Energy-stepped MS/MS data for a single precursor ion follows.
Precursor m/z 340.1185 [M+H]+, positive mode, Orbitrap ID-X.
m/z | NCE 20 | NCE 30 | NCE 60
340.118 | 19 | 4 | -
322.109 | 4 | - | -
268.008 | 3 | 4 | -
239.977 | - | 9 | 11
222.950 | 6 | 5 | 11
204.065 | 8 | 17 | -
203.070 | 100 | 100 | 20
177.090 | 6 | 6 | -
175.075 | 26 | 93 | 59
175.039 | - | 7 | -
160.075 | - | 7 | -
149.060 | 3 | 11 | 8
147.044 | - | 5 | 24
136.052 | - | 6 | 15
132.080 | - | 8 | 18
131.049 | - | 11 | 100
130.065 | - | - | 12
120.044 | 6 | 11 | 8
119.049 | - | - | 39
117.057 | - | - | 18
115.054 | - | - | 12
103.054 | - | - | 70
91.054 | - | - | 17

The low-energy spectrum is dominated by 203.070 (C12H11O3+), the high-energy spectrum by 131.049 (C9H7O+).
Major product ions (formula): 204.065 C11H10NO3+; 203.070 C12H11O3+; 175.075 C11H11O2+; 149.060 C9H9O2+; 147.044 C9H7O2+; 136.052 C8H8O2+; 132.080 C9H10N+; 131.049 C9H7O+
What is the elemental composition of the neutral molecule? C19H17NO5
Give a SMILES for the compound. O=C(O)c1ccc(NC(=O)C2CC2c2ccc3c(c2)OCCO3)cc1
